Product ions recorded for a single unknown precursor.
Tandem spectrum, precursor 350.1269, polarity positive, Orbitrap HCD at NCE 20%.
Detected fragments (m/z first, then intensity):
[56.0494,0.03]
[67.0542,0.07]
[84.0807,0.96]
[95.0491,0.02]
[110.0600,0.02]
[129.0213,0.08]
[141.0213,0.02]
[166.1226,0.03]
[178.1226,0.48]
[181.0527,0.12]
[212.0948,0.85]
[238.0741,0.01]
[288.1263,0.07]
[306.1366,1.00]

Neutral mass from [M+H]+: 350.1269 - 1.0073 = 349.1196 Da.
Q: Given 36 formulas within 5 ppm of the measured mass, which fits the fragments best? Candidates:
C14H23NO7S +0.3 ppm, 100%
C12H17F2N5O5 -0.4 ppm, 100%
C17H20ClN3O3 +0.9 ppm, 100%
C16H20N3O4P +1.4 ppm, 100%
C15H16FN5O4 +2.8 ppm, 100%
Coverage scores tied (C17H20ClN3O3, C14H23NO7S); formula set to C17H20ClN3O3 (+0.9 ppm, RDBE 9).
Product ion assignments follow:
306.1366 C16H21ClN3O+, loss of carbon dioxide (CO2)
288.1263 C16H19ClN3+, loss of CH2O3
212.0948 C10H15ClN3+, loss of C7H6O3
181.0527 C9H10ClN2+, loss of C8H11NO3
178.1226 C11H16NO+, loss of C6H5ClN2O2
129.0213 C5H6ClN2+, loss of C12H15NO3
84.0807 C5H10N+, loss of C12H11ClN2O3; tetrahydropyridinium (piperidine type)
67.0542 C5H7+, loss of C12H14ClN3O3
56.0494 C3H6N+, loss of C14H15ClN2O3
Cleaved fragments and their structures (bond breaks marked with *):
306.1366 *C1(C(=O)N2CCC(Nc3ncccc3Cl)CC2)CC=CC1
212.0948 *N1CCC(Nc2ncccc2Cl)CC1
178.1226 *C1CCN(C(=O)C2(*)CC=CC2)CC1
129.0213 *Nc1ncccc1Cl
Formula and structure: C17H20ClN3O3; O=C(O)C1(C(=O)N2CCC(Nc3ncccc3Cl)CC2)CC=CC1
